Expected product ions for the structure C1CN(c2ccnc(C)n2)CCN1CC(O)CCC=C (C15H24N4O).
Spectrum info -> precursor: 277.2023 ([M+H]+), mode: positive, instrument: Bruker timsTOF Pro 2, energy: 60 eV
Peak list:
+++ (30-100%): 94.0531; 95.0609; 109.0765; 122.0719; 136.0874
++ (5-30%): 68.0501; 69.0454; 79.0299; 81.0452; 93.0452; 108.0685; 109.0643; 121.0762; 123.0795; 134.0717; 138.1033; 150.1027; 162.1027; 164.1188; 191.1296
